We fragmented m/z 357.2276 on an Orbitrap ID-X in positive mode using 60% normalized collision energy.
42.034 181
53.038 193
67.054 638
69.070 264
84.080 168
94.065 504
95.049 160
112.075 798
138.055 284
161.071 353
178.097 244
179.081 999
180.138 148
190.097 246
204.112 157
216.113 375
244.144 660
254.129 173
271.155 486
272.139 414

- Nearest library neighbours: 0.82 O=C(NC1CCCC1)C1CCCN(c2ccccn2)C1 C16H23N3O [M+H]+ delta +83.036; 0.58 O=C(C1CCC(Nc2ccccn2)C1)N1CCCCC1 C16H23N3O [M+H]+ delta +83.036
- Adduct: [M+H]+
- What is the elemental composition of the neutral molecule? C20H28N4O2
- Give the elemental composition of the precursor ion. C20H29N4O2+
- Assigned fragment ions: 272.139 C15H18N3O2+; 271.155 C15H19N4O+; 244.144 C14H18N3O+; 216.113 C12H14N3O+; 161.071 C9H9N2O+; 112.075 C6H10NO+; 94.065 C6H8N+; 67.054 C5H7+
- How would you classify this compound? Organoheterocyclic compounds / Furo2,3-dpyrimidines
- What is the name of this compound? N-CYCLOPENTYL-1-{2,5,6-TRIMETHYLFURO[2,3-D]PYRIMIDIN-4-YL}PIPERIDINE-3-CARBOXAMIDE
- SMILES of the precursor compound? Cc1nc(N2CCCC(C(=O)NC3CCCC3)C2)c2c(C)c(C)oc2n1
